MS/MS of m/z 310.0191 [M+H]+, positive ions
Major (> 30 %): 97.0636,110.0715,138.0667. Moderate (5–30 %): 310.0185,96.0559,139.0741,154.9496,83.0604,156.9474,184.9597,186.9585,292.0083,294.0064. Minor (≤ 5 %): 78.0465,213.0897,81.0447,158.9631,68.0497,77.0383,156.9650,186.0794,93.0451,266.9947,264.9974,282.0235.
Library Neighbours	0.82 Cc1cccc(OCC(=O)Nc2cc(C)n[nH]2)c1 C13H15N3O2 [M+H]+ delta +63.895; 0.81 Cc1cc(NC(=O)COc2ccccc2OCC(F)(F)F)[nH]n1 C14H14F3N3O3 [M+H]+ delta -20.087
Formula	C12H12BrN3O2
Precursor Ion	C12H13BrN3O2+
Fragments	154.9496 C6H4Br+, 138.0667 C6H8N3O+, 110.0715 C5H8N3+, 96.0559 C4H6N3+, 83.0604 C4H7N2+
Diagnostic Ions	77.0383 = phenyl
Smiles	Cc1cc(NC(=O)COc2ccc(Br)cc2)[nH]n1
Instrument	Bruker timsTOF Pro 2
Collision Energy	20/40/60 eV combined
Ccs	168.9
